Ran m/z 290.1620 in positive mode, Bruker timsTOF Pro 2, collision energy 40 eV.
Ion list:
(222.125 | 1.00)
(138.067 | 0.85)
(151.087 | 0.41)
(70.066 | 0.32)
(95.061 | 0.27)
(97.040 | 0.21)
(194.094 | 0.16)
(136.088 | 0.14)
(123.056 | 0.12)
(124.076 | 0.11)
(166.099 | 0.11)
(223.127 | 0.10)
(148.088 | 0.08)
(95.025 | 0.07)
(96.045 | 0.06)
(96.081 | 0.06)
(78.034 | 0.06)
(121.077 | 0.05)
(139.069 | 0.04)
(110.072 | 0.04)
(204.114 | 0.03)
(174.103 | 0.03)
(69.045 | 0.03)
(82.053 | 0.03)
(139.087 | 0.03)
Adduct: [M+H]+
Formula: C14H19N5O2
Groups: amide, pyrrolidine, imidazole
Name: 1-[2-(5-ethyl-1,2,4-oxadiazol-3-yl)pyrrolidin-1-yl]-3-(1H-imidazol-1-yl)propan-1-one
Smiles: CCc1nc(C2CCCN2C(=O)CCn2ccnc2)no1
